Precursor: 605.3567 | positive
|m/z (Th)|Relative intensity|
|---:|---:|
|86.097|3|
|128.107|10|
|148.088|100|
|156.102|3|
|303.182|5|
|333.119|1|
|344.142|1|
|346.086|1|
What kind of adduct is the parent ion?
[2M+H]+
Formula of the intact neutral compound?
C16H22N4O2
Notable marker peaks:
86.097 = leucine/isoleucine immonium
Groups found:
amide; benzene ring; pyrazole
Structure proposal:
n1cc2c(C)cc(NC(=O)C(CC(C)C)NC(C)=O)cc2[nH]1
Which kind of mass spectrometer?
Bruker timsTOF Pro 2
CE:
40 eV
CCS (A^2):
244.3
